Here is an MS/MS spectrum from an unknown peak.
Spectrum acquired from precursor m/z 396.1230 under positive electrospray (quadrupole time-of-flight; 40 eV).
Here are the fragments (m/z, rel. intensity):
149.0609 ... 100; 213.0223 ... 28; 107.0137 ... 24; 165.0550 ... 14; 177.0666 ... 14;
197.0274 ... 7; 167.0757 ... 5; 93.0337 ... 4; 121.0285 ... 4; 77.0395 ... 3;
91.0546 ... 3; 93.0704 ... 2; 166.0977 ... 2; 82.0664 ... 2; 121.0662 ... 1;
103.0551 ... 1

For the [M+H]+ case the neutral comes to 396.1230 - 1.0073 = 395.1157 Da.
formula_candidates=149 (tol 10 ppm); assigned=C17H21N3O6S; error=+1.6 ppm; rdbe=9
Explained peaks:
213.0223 C9H9O4S+, loss of C8H13N3O2
197.0274 C9H9O3S+, loss of C8H13N3O3
149.0609 C9H9O2+, loss of C8H13N3O4S
121.0285 C7H5O2+, loss of C10H17N3O4S
107.0137 C6H3O2+, loss of C11H19N3O4S
93.0337 C6H5O+, loss of C11H17N3O5S
91.0546 C7H7+, loss of C10H15N3O6S
77.0395 C6H5+, loss of C11H17N3O6S; phenyl
Putative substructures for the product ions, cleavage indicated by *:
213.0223 *S(=O)(=O)c1ccc2c(c1)OCCCO2
149.0609 *c1ccc2c(c1)OCCCO2
All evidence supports C17H21N3O6S with the connectivity Cc1noc(C2CCC(CNS(=O)(=O)c3ccc4c(c3)OCCCO4)O2)n1.
